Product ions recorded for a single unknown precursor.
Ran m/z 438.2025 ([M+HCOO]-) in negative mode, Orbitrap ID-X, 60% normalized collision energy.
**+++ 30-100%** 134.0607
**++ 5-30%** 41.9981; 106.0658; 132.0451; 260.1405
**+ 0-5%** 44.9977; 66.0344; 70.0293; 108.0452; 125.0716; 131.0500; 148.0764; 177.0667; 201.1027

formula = C23H27N3O3
smiles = O=C(NC1CCN(C(=O)CCc2ccccc2)CC1)c1cc(C2CC2)[nH]c(=O)c1
